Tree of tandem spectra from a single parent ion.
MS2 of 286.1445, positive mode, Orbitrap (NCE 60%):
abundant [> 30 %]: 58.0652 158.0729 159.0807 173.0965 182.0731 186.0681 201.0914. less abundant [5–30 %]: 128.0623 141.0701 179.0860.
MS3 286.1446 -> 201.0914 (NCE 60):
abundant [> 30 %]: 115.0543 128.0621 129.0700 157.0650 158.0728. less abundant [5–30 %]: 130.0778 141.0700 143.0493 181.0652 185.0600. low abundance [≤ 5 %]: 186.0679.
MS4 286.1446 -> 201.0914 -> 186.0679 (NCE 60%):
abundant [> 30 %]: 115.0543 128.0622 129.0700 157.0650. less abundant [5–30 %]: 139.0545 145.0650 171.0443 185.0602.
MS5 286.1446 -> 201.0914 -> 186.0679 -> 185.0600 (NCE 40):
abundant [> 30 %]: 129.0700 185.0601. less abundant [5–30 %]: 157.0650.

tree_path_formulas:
C17H20NO3+ -(C4H7NO)-> C13H13O2+ -(CH3)-> C12H10O2+ -(H)-> C12H9O2+
1. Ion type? [M+H]+
2. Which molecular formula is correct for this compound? C17H19NO3
3. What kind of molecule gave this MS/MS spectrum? Galanthamine-type amaryllidaceae alkaloids
4. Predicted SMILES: COc1ccc2c3c1OC1CC(=O)C=CC31CCN(C)C2
5. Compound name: Galanthaminone
